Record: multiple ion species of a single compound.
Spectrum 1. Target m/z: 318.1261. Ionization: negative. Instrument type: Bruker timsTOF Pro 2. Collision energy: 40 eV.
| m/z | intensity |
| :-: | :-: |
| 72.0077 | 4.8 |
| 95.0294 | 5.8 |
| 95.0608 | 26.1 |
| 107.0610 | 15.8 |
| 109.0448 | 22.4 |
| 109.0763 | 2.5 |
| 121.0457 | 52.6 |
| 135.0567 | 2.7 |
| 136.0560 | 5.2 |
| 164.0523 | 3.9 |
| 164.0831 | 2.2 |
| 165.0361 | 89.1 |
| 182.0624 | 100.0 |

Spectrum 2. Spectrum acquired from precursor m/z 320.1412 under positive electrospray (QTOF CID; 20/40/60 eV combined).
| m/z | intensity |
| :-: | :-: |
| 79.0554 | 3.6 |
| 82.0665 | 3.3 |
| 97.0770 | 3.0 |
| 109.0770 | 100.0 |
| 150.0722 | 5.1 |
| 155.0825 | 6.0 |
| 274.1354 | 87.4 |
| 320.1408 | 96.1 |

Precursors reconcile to 319.1334 from 318.1261 as [M-H]-, 319.1339 from 320.1412 as [M+H]+.
Empirical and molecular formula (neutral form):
C16H18FN3O3
Top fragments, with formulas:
from the [M+H]+ precursor, 274.1354 C15H17FN3O+, 150.0722 C9H9FN+, 97.0770 C5H9N2+
Which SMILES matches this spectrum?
Cc1cc(C)n(CC(=O)NC(Cc2ccc(F)cc2)C(=O)O)n1
